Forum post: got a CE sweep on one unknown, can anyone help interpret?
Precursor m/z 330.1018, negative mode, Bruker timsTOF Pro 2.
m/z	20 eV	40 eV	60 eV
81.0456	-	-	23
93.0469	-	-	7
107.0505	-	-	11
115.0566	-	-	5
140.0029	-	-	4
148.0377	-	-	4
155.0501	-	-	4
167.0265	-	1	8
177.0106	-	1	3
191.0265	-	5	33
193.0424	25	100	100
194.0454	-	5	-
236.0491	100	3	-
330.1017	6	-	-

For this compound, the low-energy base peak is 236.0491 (C12H11ClNO2-) and the high-energy base peak is 193.0424 (C11H10ClO-).
Adduct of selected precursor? [M-H]-
Proposed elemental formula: C17H18ClN3O2
Q: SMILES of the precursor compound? Cc1[nH]cnc1CNC(=O)C1CC12CCOc1ccc(Cl)cc12
